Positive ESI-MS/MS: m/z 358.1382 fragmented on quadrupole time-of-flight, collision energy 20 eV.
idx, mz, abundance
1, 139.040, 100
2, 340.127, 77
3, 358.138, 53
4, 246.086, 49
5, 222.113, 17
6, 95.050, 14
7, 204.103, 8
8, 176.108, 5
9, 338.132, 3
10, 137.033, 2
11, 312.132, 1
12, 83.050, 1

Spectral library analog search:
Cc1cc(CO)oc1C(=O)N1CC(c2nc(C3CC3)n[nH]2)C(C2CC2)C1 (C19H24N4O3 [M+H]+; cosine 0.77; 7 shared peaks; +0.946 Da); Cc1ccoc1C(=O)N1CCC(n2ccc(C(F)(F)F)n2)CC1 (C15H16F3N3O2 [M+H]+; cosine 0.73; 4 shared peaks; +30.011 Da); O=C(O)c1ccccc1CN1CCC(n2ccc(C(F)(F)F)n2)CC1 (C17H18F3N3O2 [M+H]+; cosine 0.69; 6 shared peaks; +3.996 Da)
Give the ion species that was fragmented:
[M+H]+
Which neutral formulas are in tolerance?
C11H21F6N3OS (-0.1 ppm), C16H18F3N3O3 (+2.5 ppm), C22H19N3S (+2.7 ppm), C14H15F4N7 (-4.4 ppm), C17H25FNO2PS (-5.2 ppm); 76 CHNOPSFCl formulas within 10 ppm
Give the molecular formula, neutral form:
C16H18F3N3O3
Neutral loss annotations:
H2O (water) to 340.127
Which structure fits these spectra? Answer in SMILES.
Cc1cc(CO)oc1C(=O)N1CCC(n2ccc(C(F)(F)F)n2)CC1
